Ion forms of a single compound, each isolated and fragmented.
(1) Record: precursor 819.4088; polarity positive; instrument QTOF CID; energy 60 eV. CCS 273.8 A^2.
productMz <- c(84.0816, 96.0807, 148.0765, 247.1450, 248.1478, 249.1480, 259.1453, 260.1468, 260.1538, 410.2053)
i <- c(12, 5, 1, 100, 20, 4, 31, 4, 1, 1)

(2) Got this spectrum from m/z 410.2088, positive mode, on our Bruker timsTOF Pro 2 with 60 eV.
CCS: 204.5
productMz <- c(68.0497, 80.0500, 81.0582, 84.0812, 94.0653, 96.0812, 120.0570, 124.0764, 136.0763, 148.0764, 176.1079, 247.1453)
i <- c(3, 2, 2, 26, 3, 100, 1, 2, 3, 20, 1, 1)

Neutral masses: 409.2008 from 819.4088 as [2M+H]+; 409.2015 from 410.2088 as [M+H]+.
Molecular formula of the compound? C23H27N3O4
Assign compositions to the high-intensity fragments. from the [M+H]+ precursor, 148.0764 C9H10NO+; 96.0812 C6H10N+; 94.0653 C6H8N+; 84.0812 C5H10N+; 68.0497 C4H6N+
Structure, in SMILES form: COc1ccccc1NC(=O)CN1CCCCC1C(=O)Nc1ccc2c(c1)CCO2
